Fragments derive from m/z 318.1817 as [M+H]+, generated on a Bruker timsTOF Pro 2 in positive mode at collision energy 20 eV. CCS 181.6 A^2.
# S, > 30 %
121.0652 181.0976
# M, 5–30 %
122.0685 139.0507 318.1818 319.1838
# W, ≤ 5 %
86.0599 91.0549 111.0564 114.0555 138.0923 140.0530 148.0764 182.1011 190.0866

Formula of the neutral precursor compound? C17H23N3O3
Report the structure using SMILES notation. COc1cccc(CNC(=O)CCCc2nc(C(C)C)no2)c1
